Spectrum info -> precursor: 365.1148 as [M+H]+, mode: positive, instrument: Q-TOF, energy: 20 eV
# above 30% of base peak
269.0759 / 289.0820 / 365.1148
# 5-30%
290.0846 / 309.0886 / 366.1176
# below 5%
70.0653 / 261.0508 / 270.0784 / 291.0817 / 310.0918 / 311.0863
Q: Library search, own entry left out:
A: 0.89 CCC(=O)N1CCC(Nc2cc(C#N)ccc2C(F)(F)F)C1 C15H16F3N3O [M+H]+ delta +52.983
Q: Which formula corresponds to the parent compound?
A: C15H19F3N2O3S
Q: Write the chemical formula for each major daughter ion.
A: 309.0886 C12H16F3N2O2S+, 289.0820 C12H15F2N2O2S+, 269.0759 C12H14FN2O2S+
Q: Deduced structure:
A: CCC(=O)N1CCC(Nc2ccc(S(C)(=O)=O)cc2C(F)(F)F)C1
